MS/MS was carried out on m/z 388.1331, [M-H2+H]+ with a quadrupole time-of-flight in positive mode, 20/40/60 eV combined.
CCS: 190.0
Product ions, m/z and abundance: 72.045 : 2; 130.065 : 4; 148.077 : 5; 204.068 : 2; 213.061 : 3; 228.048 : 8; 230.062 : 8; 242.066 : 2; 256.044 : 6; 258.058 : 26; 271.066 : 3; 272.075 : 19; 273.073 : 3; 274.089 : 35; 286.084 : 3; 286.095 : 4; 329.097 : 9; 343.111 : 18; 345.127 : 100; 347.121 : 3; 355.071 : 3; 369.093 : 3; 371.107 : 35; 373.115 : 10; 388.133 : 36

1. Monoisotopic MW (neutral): 389.1409
2. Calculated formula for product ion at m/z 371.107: C19H19N2O4S+
3. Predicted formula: C19H23N3O4S
4. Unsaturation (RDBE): 10
5. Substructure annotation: amide; imide; methoxy; tertiary amine; urea; benzene ring; thiophene
6. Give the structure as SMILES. COc1cc2c(cc1OC)C(c1cccs1)N(CCC(=O)NC(N)=O)CC2
